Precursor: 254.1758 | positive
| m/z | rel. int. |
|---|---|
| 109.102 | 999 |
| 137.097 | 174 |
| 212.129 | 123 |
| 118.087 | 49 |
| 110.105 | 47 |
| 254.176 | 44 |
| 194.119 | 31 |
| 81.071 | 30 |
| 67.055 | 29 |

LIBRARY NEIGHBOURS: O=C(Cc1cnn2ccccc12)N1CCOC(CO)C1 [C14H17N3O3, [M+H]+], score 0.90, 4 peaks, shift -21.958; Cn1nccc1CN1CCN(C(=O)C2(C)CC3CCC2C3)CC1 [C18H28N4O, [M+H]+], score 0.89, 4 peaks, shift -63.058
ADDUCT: [M+H]+
FORMULA: C14H23NO3
PRECURSOR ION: C14H24NO3+
FRAGMENTS: 212.129 C11H18NO3+; 194.119 C11H16NO2+; 137.097 C9H13O+; 118.087 C5H12NO2+; 109.102 C8H13+; 81.071 C6H9+
NEUTRAL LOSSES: C3H6 (propene) to 212.129
SMILES: CC(C)OC(=O)CNC(=O)C1CC2CCC1CC2
INSTRUMENT: Bruker timsTOF Pro 2
COLLISION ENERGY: 20/40/60 eV combined
CCS: 165.0
